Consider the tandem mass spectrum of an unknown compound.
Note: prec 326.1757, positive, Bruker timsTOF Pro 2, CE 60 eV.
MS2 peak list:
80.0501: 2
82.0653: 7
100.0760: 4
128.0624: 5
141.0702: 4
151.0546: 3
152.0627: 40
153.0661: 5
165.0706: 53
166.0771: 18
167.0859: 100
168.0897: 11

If [M+H]+ is correct, the neutral compound is 326.1757 - 1.0073 = 325.1684 Da.
10 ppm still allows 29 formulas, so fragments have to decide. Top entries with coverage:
C11H25FN5O3P +1.6 ppm, 74%
C20H23NO3 +1.9 ppm, 86%
C10H21F2N7O3 +3.2 ppm, 53%
C18H20FN5 -5.7 ppm, 84%
Highest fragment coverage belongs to C20H23NO3, which deviates by +1.9 ppm and has RDBE 10.
What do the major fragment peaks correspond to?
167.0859 C13H11+, loss of C7H13NO3
165.0706 C13H9+, loss of C7H15NO3
152.0627 C12H8+, loss of C8H16NO3
151.0546 C12H7+, loss of C8H17NO3
100.0760 C5H10NO+, loss of C15H14O2
82.0653 C5H8N+, loss of C15H16O3
Annotation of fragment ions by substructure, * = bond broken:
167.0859 *Cc1ccc(-c2ccccc2)cc1
165.0706 *Cc1ccc(-c2ccccc2)cc1
152.0627 *c1ccc(-c2ccccc2)cc1
151.0546 *c1ccc(-c2ccccc2)cc1
Hence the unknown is COC1CC(CO)N(C(=O)Cc2ccc(-c3ccccc3)cc2)C1, corresponding to C20H23NO3.
